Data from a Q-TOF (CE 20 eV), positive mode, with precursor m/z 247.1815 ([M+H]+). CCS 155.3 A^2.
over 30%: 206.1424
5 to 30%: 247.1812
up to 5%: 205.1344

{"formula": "C15H22N2O", "smiles": "C=CCNc1ccccc1N1CCC(CO)CC1", "name": "(1-{2-[(prop-2-en-1-yl)amino]phenyl}piperidin-4-yl)methanol"}
